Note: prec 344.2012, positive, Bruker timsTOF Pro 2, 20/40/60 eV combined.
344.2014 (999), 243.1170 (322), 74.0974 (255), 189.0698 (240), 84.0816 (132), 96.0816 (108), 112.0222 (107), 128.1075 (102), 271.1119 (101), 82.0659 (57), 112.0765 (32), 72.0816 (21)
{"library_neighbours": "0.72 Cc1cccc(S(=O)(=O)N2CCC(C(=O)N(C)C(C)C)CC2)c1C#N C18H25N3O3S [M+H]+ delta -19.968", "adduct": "[M+H]+", "formula": "C16H29N3O3S", "precursor_ion": "C16H30N3O3S+", "smiles": "N1(S(=O)(=O)CC(C)(C)CC#N)CCC(C(=O)N(CC)CC)CC1"}
